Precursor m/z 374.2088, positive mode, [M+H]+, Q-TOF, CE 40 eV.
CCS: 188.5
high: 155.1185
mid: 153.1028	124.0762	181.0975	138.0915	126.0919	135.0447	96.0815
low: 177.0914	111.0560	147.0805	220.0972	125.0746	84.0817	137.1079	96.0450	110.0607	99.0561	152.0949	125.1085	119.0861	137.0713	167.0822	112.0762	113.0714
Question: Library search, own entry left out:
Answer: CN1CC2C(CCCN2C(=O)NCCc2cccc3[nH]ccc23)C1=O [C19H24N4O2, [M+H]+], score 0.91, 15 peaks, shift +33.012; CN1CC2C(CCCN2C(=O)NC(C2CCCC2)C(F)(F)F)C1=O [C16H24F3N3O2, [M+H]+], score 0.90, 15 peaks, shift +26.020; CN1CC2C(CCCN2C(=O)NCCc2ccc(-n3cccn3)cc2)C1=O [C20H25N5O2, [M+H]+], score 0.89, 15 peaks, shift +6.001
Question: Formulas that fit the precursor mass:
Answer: C18H32FN3S2 (-1.7 ppm), C12H32ClN7O2S (-3.1 ppm), C20H27N3O4 (+3.7 ppm); 54 CHNOPSFCl formulas within 10 ppm
Question: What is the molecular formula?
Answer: C20H27N3O4
Question: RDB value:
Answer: 9
Question: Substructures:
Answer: lactam, urea, benzene ring, piperidine
Question: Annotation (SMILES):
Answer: CN1CC2C(CCCN2C(=O)NCC(C)(C)c2ccc3c(c2)OCO3)C1=O
